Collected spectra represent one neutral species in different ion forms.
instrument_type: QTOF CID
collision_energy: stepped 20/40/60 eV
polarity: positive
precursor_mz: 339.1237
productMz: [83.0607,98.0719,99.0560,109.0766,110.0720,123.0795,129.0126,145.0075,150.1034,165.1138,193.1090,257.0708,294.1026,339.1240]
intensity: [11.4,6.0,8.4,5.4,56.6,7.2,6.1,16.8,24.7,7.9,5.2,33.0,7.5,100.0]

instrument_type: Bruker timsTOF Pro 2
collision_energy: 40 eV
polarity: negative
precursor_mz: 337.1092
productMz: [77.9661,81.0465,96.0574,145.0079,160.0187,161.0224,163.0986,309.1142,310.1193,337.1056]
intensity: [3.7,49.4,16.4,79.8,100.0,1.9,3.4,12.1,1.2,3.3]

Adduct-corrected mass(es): 338.1164 from 339.1237 as [M+H]+, 338.1165 from 337.1092 as [M-H]-.
1. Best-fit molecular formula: C13H18N6O3S
2. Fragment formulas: from the [M+H]+ precursor, 257.0708 C9H13N4O3S+; 150.1034 C8H12N3+; 145.0075 C4H5N2O2S+; 110.0720 C5H8N3+; 83.0607 C4H7N2+
3. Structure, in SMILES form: Cn1nccc1S(=O)(=O)NC1CCCN(c2ccnn2C)C1=O
